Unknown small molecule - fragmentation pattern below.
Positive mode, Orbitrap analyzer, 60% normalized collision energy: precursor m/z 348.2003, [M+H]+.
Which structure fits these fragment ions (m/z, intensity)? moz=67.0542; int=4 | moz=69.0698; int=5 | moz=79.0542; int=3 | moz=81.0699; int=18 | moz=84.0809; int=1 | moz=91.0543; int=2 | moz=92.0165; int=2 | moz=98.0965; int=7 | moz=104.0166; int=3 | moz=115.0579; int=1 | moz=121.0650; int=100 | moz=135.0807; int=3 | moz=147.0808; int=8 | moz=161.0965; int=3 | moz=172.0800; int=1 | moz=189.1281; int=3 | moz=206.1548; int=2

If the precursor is [M+H]+, then M = 348.2003 - 1.0073 = 347.1930 Da.
5 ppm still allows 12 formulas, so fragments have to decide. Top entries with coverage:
C17H30FNO3S -0.1 ppm, 91%
C15H24F3N5O -0.8 ppm, 96%
C20H29NO2S +3.2 ppm, 99%
C11H26N9O2P -4.9 ppm, 96%
Annotation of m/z 104.0166 as C3H6NOS+ requires C20H29NO2S; C15H24F3N5O cannot supply it.
C20H29NO2S accounts for the largest share of fragment intensity and is selected (+3.2 ppm, RDBE 7).
With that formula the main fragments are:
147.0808 C10H11O+, loss of C10H19NOS
121.0650 C8H9O+, loss of C12H21NOS
98.0965 C6H12N+, loss of C14H18O2S
81.0699 C6H9+, loss of C14H21NO2S
69.0698 C5H9+, loss of C15H21NO2S
Fragmentation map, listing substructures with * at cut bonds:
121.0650 *C(*)c1ccc(OC)cc1
98.0965 *C1CCCCN(*)C1
69.0698 *C1CCCC1
All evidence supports C20H29NO2S with the connectivity COc1ccc(C2CCCCN(C(=O)CSC3CCCC3)C2)cc1.
